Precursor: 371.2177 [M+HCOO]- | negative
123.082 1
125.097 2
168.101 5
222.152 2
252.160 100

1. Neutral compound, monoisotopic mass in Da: 326.2206
2. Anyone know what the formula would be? C17H30N2O4
3. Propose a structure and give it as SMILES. CNC(=O)CC1(O)CCCN(C(=O)C(C)(C)C2CCOCC2)C1
4. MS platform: Bruker timsTOF Pro 2
5. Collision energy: 40 eV
6. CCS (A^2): 183.7
